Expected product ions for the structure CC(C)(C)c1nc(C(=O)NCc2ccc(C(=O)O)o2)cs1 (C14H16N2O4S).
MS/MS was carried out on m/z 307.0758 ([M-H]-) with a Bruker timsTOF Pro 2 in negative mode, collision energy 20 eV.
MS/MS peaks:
# strong
183.061; 229.098; 263.085
# medium
178.020; 223.056; 235.091; 235.096
Ion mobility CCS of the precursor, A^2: 198.7
